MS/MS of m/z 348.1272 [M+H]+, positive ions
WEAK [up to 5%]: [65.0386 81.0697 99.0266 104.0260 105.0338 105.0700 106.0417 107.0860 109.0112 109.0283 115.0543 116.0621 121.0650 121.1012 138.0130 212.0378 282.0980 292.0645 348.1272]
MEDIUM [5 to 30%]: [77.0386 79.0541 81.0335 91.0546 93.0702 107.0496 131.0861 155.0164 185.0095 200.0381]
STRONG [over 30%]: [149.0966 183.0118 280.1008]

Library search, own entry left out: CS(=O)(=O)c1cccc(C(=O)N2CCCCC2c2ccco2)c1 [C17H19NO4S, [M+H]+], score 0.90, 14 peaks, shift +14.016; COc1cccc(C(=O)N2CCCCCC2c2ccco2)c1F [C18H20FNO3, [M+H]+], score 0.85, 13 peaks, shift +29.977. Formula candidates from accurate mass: C13H16F3N5O3 (-1.7 ppm), C18H21NO4S (+2.3 ppm), C17H24Cl2FNO (-5.7 ppm), C12H24Cl2FN3O3 (+5.9 ppm), C11H22FNO10 (-8.2 ppm); 71 CHNOPSFCl formulas within 10 ppm. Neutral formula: C18H21NO4S. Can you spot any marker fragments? 77.0386 = phenyl. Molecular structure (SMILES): CC1CCN(C(=O)c2cccc(S(C)(=O)=O)c2)C(c2ccco2)C1. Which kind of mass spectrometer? Bruker timsTOF Pro 2. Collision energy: stepped 20/40/60 eV. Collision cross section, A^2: 183.0.
